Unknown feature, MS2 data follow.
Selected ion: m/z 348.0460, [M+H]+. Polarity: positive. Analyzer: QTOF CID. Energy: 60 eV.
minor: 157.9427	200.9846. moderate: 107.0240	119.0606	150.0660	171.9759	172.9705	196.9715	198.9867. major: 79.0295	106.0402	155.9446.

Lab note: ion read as [M+H]+, so M = 348.0460 - 1.0073 = 347.0387 Da.
Allowing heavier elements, C14H14BrN5O fits at +1.6 ppm (RDBE 10).
Fragment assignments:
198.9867 C7H8BrN2+, loss of C7H7N3O
155.9446 C5H3BrN+, loss of C9H12N4O
119.0606 C7H7N2+, loss of C7H8BrN3O
106.0402 C5H4N3+, loss of C9H11BrN2O
79.0295 C4H3N2+, loss of C10H12BrN3O
Verdict: O=C(c1cnccn1)N1CCN(c2ccc(Br)cn2)CC1 (formula C14H14BrN5O).
